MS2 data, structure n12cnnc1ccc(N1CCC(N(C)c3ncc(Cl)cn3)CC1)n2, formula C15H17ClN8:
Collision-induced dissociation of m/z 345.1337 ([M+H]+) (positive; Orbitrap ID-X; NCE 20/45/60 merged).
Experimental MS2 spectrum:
S (30-100%): [148.062 345.134]
M (5-30%): [55.054 82.065 121.051 174.078 182.048 202.109]
W (0-5%): [144.032]
